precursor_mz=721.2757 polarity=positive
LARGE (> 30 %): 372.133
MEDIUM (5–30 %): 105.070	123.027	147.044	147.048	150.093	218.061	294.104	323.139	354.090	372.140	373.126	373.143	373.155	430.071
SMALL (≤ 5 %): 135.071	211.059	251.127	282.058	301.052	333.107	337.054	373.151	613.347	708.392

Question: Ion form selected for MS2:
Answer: [2M+Na]+
Question: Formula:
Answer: C20H19N3O3
Question: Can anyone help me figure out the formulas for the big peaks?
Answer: 150.093 C9H12NO+; 105.070 C8H9+
Question: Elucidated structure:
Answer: C(N)(=O)c1cccc(CN(Cc2ccccc2)C(=O)c2ocnc2C)c1
Question: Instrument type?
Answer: Bruker timsTOF Pro 2
Question: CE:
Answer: 60 eV
Question: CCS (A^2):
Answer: 257.3
